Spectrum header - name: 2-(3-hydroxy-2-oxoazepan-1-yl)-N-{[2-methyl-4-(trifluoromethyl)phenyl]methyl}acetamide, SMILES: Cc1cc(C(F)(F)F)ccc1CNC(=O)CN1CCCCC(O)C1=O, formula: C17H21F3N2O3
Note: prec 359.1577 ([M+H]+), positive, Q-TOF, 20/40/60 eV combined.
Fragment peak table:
> 170.0819, 100
> 114.0919, 68
> 142.0868, 55
> 85.0652, 10
> 96.0813, 9
> 70.0643, 5
> 173.0586, 3
